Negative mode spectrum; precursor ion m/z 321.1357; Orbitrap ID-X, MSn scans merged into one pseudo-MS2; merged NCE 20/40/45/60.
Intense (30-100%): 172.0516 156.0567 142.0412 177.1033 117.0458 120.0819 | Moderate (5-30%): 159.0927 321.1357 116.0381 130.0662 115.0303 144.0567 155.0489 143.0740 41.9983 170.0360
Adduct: [M-H]-
Formula: C18H18N4O2
Smiles: Cc1cccc(C)c1NC(=O)CNC(=O)c1ccc2[nH]ncc2c1
